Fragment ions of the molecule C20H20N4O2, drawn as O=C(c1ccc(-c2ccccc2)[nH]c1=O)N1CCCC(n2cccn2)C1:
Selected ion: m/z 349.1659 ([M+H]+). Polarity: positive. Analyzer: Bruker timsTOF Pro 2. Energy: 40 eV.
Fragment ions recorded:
30-100% | 198.0558 [C12H8NO2+]
5-30% | 84.0808 [C5H10N+], 115.0546
0-5% | 142.0657 [C10H8N+], 152.1189 [C8H14N3+]
CCS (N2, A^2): 183.5
